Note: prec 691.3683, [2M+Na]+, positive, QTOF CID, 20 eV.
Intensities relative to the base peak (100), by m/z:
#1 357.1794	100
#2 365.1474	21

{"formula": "C18H26N2O4", "rdbe": "7"}
